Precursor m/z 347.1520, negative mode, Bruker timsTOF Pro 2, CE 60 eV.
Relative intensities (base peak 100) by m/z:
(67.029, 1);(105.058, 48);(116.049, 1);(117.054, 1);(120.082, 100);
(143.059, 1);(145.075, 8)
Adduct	[M-H]-
Formula	C20H20N4O2
Smiles	c1cnn(-c2cccc(CNC(=O)C(=O)Nc3cccc(CC)c3)c2)c1
